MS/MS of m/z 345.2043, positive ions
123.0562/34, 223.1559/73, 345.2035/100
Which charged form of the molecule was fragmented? [M+H]+
Which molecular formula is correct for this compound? C17H24N6O2
Identify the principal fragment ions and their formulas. 223.1559 C11H19N4O+; 123.0562 C6H7N2O+
What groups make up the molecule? amide; piperazine; pyrazole; pyrimidine
Any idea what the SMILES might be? CCOc1cc(C)nc(N2CCN(C(=O)c3cn[nH]c3CC)CC2)n1
MS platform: Bruker timsTOF Pro 2
Energy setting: 20 eV
CCS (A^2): 183.4
